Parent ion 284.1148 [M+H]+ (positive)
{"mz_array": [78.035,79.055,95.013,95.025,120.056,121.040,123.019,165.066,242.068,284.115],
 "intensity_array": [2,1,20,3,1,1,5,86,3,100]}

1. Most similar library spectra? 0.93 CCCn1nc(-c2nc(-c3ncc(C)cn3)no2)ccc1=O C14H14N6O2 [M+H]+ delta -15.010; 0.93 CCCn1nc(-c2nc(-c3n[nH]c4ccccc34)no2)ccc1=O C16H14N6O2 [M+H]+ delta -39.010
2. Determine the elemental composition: C14H13N5O2
3. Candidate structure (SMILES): CCCn1nc(-c2nc(-c3ccccn3)no2)ccc1=O
4. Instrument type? Bruker timsTOF Pro 2
5. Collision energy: 20/40/60 eV combined
6. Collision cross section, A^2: 169.4
